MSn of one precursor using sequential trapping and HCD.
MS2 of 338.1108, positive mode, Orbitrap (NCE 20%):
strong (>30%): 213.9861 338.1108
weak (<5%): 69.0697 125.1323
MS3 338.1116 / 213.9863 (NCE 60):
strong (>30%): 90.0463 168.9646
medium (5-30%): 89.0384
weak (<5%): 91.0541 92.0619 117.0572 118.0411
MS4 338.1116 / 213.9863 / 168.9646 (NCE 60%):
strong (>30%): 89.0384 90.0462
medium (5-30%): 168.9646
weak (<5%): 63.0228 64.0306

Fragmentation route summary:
C17H25BrNO+, minus C9H16 gives C8H9BrNO+, minus CH3NO gives C7H6Br+
Precursor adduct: [M+H]+. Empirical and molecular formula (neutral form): C17H24BrNO. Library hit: 2-(4-bromophenyl)-N-(3,3,5-trimethylcyclohexyl)acetamide. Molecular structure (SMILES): CC1CC(NC(=O)Cc2ccc(Br)cc2)CC(C)(C)C1.
